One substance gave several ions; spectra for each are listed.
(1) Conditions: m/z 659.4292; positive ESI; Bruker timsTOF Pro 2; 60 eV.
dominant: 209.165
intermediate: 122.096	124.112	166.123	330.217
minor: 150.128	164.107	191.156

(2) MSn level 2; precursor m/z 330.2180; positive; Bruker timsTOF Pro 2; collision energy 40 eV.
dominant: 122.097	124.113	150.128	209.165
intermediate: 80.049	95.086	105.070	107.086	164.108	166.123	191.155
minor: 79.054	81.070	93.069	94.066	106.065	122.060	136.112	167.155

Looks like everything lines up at 329.2110 from 659.4292 as [2M+H]+; 329.2107 from 330.2180 as [M+H]+ neutral.
- Chemical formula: C19H27N3O2
- Assign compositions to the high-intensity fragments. from the [M+H]+ precursor, 209.165 C12H21N2O+; 166.123 C10H16NO+; 150.128 C10H16N+; 124.113 C8H14N+; 122.097 C8H12N+
- Compound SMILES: CC(=O)N1CC2CCCC(NC(C)C(=O)Nc3ccccc3)C2C1
- What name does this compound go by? 2-[(2-acetyl-octahydro-1H-isoindol-4-yl)amino]-N-phenylpropanamide
